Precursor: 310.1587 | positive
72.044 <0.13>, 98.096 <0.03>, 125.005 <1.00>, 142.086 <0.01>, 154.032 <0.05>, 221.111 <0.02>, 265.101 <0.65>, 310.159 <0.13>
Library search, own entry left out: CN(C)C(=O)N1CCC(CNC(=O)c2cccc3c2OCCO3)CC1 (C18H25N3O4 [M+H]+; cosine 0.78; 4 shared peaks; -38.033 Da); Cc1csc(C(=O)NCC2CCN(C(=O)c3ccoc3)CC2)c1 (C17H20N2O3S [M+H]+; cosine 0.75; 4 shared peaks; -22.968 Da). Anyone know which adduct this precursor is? [M+H]+. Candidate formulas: C13H17F2N7 (+0.2 ppm), C15H23N3O2S (+1.1 ppm), C10H24ClN7S (+3.8 ppm), C13H28NO3PS (-4.3 ppm); 15 CHNOPSFCl formulas within 5 ppm. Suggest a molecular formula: C15H23N3O2S. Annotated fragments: 265.101 C13H17N2O2S+; 154.032 C7H8NOS+; 125.005 C6H5OS+; 72.044 C3H6NO+. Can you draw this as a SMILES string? c1(C)csc(C(=O)NCC2CCN(C(=O)N(C)C)CC2)c1. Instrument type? Orbitrap ID-X. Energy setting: stepped or merged NCE 20/30/60.
